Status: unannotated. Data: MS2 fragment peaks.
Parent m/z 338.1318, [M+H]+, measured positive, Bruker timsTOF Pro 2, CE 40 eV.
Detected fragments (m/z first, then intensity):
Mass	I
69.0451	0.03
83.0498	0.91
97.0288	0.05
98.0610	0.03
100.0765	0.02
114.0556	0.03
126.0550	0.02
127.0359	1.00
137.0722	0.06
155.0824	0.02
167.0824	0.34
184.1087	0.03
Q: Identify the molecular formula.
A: C16H17F2N3O3
Q: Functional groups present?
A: amide; benzene ring; aryl fluoride
Q: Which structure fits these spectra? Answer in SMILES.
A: Cc1noc(C2OCCC2CNC(=O)Cc2cccc(F)c2F)n1
